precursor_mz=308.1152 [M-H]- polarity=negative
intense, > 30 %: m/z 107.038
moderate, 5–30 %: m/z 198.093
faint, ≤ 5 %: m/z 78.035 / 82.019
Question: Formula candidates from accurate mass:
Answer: C16H15N5O2 (-0.3 ppm), C10H21Cl2N7 (-3.5 ppm), C12H21ClFN3O3 (-9.9 ppm); 30 CHNOPSFCl formulas within 10 ppm
Question: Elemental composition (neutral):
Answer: C16H15N5O2
Question: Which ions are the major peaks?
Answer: 198.093 C13H12NO-
Question: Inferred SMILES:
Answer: Cc1cccc(Oc2ccc(NC(=O)Cn3cnnn3)cc2)c1
Question: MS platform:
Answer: Bruker timsTOF Pro 2
Question: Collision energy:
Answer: 40 eV
Question: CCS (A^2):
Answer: 181.2
